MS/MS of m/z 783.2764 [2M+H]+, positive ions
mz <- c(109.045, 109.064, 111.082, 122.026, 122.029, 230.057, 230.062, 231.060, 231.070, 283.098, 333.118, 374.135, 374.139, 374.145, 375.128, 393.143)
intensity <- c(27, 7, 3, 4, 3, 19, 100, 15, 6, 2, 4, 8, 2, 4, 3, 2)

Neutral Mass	391.1332
Formula	C22H18FN3O3
Fragments	109.064 C7H9O+
Smiles	O=C1CCc2cc(NC(=O)c3cccnc3OCc3ccccc3F)ccc2N1
Instrument	Bruker timsTOF Pro 2
Collision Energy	60 eV
